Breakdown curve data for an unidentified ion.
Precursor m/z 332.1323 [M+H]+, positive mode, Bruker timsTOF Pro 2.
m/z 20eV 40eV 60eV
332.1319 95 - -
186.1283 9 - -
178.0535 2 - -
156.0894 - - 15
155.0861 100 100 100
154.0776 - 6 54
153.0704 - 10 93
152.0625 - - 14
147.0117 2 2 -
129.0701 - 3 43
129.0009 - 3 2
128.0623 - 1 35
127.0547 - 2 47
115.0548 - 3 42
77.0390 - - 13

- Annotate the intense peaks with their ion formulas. 155.0861 C12H11+, 154.0776 C12H10+, 153.0704 C12H9+, 152.0625 C12H8+, 129.0701 C10H9+, 128.0623 C10H8+, 127.0547 C10H7+, 77.0390 C6H5+
- Molecular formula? C18H21NO3S
- Identify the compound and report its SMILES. CN(CCc1cccc2ccccc12)C(=O)C1CCS(=O)(=O)C1
